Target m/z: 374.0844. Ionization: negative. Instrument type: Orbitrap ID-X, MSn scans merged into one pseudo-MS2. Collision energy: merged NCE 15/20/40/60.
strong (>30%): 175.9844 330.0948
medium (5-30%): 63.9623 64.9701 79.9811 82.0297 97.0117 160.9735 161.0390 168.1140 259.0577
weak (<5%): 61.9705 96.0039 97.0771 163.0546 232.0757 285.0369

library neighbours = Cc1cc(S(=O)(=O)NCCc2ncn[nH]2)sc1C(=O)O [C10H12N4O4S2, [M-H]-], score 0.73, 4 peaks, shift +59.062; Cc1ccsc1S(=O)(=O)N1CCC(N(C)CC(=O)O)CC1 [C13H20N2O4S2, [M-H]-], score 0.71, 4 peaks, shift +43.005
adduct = [M-H]-
candidate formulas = C8H19F5N5O2PS (-0.1 ppm), C14H21N3O5S2 (-1.6 ppm), C14H18F5NO3S (-2.9 ppm), C11H22FN3O6S2 (-4.6 ppm); 64 CHNOPSFCl formulas within 5 ppm
formula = C14H21N3O5S2
fragments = 330.0948 C13H20N3O3S2-; 175.9844 C5H6NO2S2-; 97.0117 C5H5S-; 79.9811 H2NO2S-; 64.9701 HO2S-
smiles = CCNC(=O)CN1CCN(S(=O)(=O)c2cc(C(=O)O)sc2C)CC1
